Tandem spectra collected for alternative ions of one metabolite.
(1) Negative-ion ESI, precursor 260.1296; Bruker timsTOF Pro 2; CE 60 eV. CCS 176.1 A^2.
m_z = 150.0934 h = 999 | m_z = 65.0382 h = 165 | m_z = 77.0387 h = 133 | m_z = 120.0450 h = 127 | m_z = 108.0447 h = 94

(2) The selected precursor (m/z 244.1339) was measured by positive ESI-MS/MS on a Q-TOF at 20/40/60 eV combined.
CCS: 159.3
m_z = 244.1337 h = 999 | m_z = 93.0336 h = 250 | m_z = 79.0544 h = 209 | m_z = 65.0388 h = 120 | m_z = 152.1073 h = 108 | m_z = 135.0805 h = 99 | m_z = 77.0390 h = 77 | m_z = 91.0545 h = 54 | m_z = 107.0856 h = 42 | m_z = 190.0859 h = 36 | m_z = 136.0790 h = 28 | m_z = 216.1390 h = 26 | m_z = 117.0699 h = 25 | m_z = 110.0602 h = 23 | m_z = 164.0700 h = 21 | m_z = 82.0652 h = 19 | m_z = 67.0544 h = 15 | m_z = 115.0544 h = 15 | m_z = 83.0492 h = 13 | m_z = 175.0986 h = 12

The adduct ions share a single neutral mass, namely 261.1369 from 260.1296 as [M-H]-; 261.1372 from 244.1339 as [M+H-H2O]+.
Question: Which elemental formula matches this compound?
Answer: C15H19NO3
Question: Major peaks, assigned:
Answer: from the [M-H]- precursor, 150.0934 C9H12NO-; 120.0450 C7H6NO-; 108.0447 C6H6NO-; 77.0387 C6H5-; 65.0382 C5H5-
Question: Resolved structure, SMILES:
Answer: O=C(NC1CC2(C(=O)O)CC12)C1C2C3CCC(C3)C12
